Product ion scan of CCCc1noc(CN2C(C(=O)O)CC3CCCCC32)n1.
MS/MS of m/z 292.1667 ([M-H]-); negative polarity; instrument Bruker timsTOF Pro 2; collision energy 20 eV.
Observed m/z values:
High (> 30 %): 179.119 [C10H15N2O-] / 248.176 [C14H22N3O-] | Mid (5–30 %): 161.107 / 167.118 / 168.102 [C9H14NO2-] / 180.102 [C10H14NO2-] / 195.113 / 292.168 [C15H22N3O3-]
Ion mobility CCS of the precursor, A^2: 178.6
